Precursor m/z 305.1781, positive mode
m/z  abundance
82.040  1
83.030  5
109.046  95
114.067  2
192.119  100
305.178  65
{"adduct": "[M+H]+", "neutral_mass": "304.1699", "formula": "C16H21FN4O", "precursor_ion": "C16H22FN4O+", "fragments": "192.119 C12H15FN+, 109.046 C7H6F+", "diagnostic_ions": "109.046 = fluorobenzyl", "smiles": "COCc1n[nH]c(C2CCCCN2Cc2ccccc2F)n1", "name": "1-[(2-fluorophenyl)methyl]-2-[3-(methoxymethyl)-1H-1,2,4-triazol-5-yl]piperidine", "instrument": "Bruker timsTOF Pro 2", "collision_energy": "stepped 20/40/60 eV", "ccs": "169.9"}
